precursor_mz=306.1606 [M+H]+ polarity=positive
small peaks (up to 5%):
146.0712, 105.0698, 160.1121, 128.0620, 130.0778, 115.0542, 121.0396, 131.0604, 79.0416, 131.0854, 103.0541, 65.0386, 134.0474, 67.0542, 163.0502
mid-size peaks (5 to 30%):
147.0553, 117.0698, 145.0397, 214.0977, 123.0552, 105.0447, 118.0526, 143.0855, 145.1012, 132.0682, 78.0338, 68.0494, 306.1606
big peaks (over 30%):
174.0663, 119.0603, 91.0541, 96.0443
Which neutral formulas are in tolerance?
C19H19N3O (+1.7 ppm), C9H17F2N9O (+3.0 ppm), C8H22ClF2N7O (-3.0 ppm), C9H20FN9S (-4.3 ppm); 12 CHNOPSFCl formulas within 5 ppm
Formula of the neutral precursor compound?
C19H19N3O
Are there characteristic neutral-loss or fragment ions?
91.0541 = benzyl/tropylium
Unsaturation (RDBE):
12
Enter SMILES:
O=C(c1cnc2ccccn12)N1CCC(Cc2ccccc2)C1
Instrument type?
Orbitrap ID-X
Which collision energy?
NCE 60%
